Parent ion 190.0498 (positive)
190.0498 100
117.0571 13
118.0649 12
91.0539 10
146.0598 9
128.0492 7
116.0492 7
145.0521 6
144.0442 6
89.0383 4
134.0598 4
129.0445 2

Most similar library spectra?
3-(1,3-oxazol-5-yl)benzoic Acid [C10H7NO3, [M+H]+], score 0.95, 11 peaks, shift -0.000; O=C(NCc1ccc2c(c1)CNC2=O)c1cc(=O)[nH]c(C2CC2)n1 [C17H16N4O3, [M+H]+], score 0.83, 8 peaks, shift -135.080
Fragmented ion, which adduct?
[M+H]+
Possible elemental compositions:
C10H7NO3 (-0.4 ppm), C8H9F2NS (+0.8 ppm), C5H8ClN5O (+4.2 ppm)
Formula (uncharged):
C10H7NO3
Label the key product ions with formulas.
146.0598 C9H8NO+; 145.0521 C9H7NO+; 144.0442 C9H6NO+; 128.0492 C9H6N+; 118.0649 C8H8N+; 117.0571 C8H7N+; 116.0492 C8H6N+
What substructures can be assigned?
carboxylic acid; phenol; benzene ring; pyridine
Q: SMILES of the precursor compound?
O=C(O)c1ccc(O)c2ncccc12
Which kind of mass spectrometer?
Orbitrap ID-X
Which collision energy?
NCE 20/60 merged
